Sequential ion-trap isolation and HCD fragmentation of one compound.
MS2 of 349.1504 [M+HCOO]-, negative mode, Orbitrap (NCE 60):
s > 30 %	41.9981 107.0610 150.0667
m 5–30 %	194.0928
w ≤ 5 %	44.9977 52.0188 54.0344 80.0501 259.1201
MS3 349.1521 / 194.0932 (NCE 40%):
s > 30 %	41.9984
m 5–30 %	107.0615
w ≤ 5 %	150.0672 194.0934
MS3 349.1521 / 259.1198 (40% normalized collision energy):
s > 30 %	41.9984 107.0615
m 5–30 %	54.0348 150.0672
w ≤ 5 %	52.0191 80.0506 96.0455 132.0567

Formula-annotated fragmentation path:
C16H21N4O5-, minus C7H9NO3 gives C9H12N3O2-
C16H21N4O5-, minus C3H6O3 gives C13H15N4O2-
Molecular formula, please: C15H20N4O3. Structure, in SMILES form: Cc1noc(C)c1CNC(=O)c1n[nH]c2c1CC(C)OC2C.
